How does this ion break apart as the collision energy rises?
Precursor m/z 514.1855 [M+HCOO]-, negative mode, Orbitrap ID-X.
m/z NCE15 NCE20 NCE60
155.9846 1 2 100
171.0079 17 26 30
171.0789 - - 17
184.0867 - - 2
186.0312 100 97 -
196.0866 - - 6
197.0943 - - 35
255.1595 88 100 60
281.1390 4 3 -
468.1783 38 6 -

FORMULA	C24H28ClN5O3
CLASS	Organoheterocyclic compounds > Diazinanes > Piperazines
SMILES	COc1cc(OC)c(NC(=O)Nc2ccc3nc(N4CCN(C)CC4)cc(C)c3c2)cc1Cl
